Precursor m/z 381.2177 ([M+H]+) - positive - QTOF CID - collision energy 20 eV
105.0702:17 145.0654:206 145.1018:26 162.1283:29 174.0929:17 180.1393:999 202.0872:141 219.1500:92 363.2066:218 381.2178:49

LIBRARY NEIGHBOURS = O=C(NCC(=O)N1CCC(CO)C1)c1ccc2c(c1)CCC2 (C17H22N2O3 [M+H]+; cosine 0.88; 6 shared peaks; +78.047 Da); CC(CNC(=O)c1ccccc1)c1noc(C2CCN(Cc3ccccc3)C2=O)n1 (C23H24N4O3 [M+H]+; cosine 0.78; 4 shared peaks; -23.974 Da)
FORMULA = C23H28N2O3
NEUTRAL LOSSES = H2O (water) to 363.2066
NAME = 2-[(2,3-dihydro-1H-inden-5-yl)formamido]-N-{3-hydroxy-2-[(4-methylphenyl)methyl]propyl}acetamide
SMILES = Cc1ccc(CC(CO)CNC(=O)CNC(=O)c2ccc3c(c2)CCC3)cc1
